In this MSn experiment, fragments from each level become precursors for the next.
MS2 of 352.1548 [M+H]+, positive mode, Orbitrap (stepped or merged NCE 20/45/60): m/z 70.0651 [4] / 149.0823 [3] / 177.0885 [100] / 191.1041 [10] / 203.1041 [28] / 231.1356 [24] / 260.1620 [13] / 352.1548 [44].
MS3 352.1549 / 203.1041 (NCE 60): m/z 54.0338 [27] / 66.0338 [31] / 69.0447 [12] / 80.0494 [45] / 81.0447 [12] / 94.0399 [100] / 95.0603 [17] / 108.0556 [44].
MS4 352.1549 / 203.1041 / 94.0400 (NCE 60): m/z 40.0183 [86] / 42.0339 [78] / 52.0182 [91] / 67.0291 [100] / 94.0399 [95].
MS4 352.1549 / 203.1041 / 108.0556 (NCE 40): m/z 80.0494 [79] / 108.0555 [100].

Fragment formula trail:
C14H22N7O2S+, minus C5H11NO2S gives C9H11N6+, minus C5H7N3 gives C4H4N3+
C14H22N7O2S+, minus C5H11NO2S gives C9H11N6+, minus C4H5N3 gives C5H6N3+
What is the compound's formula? C14H21N7O2S. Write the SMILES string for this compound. Cn1c(-c2ccn[nH]2)nnc1N1CCC(N2CCCS2(=O)=O)CC1.
